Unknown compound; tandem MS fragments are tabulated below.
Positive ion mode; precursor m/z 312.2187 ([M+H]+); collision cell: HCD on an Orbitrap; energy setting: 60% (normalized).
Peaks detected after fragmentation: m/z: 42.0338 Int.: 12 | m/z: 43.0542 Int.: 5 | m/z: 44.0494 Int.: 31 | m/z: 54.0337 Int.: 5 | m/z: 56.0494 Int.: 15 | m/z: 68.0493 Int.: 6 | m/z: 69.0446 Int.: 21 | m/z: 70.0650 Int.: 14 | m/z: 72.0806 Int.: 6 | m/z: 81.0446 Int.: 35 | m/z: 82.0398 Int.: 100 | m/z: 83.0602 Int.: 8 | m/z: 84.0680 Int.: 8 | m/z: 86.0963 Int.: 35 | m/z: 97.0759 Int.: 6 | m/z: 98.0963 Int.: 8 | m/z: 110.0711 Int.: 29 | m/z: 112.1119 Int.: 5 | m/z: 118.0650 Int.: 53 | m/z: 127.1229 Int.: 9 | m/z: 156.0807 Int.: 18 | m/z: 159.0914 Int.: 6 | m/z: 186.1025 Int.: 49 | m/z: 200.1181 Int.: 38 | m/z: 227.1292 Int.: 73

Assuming [M+H]+, subtracting the adduct gives 312.2187 - 1.0073 = 311.2114 Da for the neutral.
Candidates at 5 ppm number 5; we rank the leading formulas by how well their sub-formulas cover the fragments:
C18H25N5 +1.4 ppm, 100%
C15H26FN5O -2.3 ppm, 69%
C17H30ClN3 -4.5 ppm, 60%
C14H30FNO5 +2.0 ppm, 25%
C10H29N7O2S +3.5 ppm, 25%
C18H25N5 (+1.4 ppm, RDBE 9) gives the best fit to the product ions.
Annotated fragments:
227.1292 C13H15N4+, loss of C5H11N
186.1025 C11H12N3+, loss of C7H14N2
127.1229 C7H15N2+, loss of C11H11N3
86.0963 C5H12N+, loss of C13H14N4
81.0446 C4H5N2+, loss of C14H21N3
70.0650 C4H8N+, loss of C14H18N4
56.0494 C3H6N+, loss of C15H20N4
44.0494 C2H6N+, loss of C16H20N4
42.0338 C2H4N+, loss of C16H22N4
Structural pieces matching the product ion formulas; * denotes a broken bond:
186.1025 *c1nc(-c2cccc(C)c2)nnc1C
127.1229 *N1CCN(CCC)CC1
81.0446 *N1CCN(*)CC1
56.0494 *N(*)CCC
Candidate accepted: CCCN1CCN(c2nc(-c3cccc(C)c3)nnc2C)CC1, C18H25N5.
